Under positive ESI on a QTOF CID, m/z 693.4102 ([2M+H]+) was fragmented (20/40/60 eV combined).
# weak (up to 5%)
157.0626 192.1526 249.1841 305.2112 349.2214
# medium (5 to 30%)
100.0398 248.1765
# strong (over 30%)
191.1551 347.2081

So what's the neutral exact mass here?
346.2005
What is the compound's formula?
C18H26N4O3
Fragment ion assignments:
347.2081 C18H27N4O3+; 248.1765 C14H22N3O+; 191.1551 C12H19N2+; 157.0626 C6H9N2O3+; 100.0398 C4H6NO2+
Best-matching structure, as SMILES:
CC(=O)NCC(=O)NCC(=O)Nc1cccc(N2CCCCCC2)c1
